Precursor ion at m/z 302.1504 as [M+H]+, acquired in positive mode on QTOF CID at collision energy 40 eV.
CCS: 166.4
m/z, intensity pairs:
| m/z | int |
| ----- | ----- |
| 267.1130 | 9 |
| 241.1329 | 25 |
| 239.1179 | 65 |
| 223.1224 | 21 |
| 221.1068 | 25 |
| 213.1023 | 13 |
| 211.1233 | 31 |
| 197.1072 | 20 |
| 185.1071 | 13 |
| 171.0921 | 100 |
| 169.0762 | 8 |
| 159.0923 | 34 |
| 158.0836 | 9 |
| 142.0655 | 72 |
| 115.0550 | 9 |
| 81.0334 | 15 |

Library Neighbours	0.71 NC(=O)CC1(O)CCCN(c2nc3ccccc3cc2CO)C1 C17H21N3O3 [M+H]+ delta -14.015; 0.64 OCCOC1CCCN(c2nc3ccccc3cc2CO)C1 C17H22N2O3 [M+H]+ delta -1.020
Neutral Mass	301.1426
Formula	C16H19N3O3
Rdbe	9
Smiles	NC(=O)C1(O)CCCN(c2nc3ccccc3cc2CO)C1
